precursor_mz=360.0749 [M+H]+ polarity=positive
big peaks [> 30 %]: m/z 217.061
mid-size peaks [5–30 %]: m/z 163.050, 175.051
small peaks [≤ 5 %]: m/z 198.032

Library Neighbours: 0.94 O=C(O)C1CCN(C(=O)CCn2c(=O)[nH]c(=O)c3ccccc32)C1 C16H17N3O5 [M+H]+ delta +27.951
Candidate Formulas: C14H17NO8S (+0.4 ppm), C17H14ClN3O4 (+0.9 ppm), C13H21ClF2NO2PS (-3.1 ppm), C9H19FN5O3PS2 (+7.0 ppm); 122 CHNOPSFCl formulas within 10 ppm
Formula: C17H14ClN3O4
Fragments: 217.061 C11H9N2O3+; 163.050 C8H7N2O2+
Groups: amide, phenol, benzene ring, aryl chloride
Smiles: O=C(CCn1[nH]c(=O)c2ccccc2c1=O)Nc1cccc(Cl)c1O
Instrument: Bruker timsTOF Pro 2
Collision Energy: 20 eV
Ccs: 184.6
